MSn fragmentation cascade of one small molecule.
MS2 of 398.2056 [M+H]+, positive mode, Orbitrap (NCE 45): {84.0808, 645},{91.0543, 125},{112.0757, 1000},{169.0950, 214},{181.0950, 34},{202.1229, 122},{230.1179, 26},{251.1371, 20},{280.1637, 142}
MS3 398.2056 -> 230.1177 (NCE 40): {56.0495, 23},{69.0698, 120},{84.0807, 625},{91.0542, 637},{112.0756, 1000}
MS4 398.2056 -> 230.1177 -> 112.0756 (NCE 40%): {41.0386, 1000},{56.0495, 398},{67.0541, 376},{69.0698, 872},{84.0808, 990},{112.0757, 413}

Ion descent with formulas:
C20H27F3N3O2+ -(C6H11F3N2)-> C14H16NO2+ -(C8H6O)-> C6H10NO+
Molecular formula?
C20H26F3N3O2
Report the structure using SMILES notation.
O=C(Cc1ccccc1)N1CCCC(C(=O)N2CCN(CC(F)(F)F)CC2)C1
